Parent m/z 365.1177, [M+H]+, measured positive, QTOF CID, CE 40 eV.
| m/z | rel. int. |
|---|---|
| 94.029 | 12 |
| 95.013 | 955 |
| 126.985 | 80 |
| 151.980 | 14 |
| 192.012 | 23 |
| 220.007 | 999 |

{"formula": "C17H20N2O5S", "smiles": "COC(=O)C(CC(C)C)NC(=O)c1ccc(NC(=O)c2ccco2)s1"}
